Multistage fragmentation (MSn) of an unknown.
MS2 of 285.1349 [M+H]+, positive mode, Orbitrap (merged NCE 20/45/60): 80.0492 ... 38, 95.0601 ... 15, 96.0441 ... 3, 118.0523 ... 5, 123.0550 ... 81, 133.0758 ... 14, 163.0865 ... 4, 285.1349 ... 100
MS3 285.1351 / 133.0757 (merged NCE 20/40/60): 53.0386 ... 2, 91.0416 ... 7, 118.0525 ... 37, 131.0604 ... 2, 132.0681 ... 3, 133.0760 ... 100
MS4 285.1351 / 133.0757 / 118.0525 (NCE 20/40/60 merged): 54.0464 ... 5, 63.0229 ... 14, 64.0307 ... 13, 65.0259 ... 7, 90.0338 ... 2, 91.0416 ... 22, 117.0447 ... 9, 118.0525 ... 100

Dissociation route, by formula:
C15H17N4O2+, minus C7H8N2O2 gives C8H9N2+, minus CH3 gives C7H6N2+
1. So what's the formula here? C15H16N4O2
2. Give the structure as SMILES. O=C(NC1(c2ncccn2)CCOCC1)c1ccncc1
